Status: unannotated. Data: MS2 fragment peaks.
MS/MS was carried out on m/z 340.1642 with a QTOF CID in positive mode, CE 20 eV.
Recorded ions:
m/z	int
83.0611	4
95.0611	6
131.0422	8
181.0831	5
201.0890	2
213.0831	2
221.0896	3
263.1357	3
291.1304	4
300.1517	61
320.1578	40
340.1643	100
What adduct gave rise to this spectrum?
[M+H]+
Which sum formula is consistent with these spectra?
C17H20F3N3O
Structure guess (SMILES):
CCC(Cc1ccc(C(F)(F)F)cc1)C(=O)NCc1ccnn1C
